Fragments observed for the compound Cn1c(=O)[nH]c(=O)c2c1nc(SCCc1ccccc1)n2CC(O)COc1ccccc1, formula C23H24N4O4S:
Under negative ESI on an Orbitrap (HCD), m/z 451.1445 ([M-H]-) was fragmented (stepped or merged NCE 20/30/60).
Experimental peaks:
209.0130 100
93.0340 61
451.1440 44
313.0933 31
346.0732 31
210.0209 31
57.9751 24
252.0312 22
196.0052 21
197.0129 17
179.0202 16
253.0391 16
357.1016 14
347.0809 8
304.0750 7
301.0756 5
154.0072 5
41.9981 5
176.0457 4
270.0875 3
